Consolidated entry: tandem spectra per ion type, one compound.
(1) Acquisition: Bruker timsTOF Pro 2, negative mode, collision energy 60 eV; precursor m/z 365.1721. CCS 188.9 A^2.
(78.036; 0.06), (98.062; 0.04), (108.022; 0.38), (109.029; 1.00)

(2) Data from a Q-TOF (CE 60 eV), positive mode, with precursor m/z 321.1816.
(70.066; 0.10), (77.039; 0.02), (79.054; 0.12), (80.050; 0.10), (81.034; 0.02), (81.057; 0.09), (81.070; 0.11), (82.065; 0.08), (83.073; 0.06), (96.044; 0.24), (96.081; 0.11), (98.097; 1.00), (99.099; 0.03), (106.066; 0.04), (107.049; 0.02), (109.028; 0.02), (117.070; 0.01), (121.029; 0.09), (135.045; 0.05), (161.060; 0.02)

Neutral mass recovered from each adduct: 320.1739 from 365.1721 as [M+HCOO]-, 320.1743 from 321.1816 as [M+H]+.
formula: C17H24N2O4
fragments: from the [M+H]+ precursor, 98.097 C6H12N+; 96.081 C6H10N+; 96.044 C5H6NO+; 81.070 C6H9+; 79.054 C6H7+
smiles: O1c2ccccc2OCC1CCNC(=O)N1CCCC(C)(O)C1
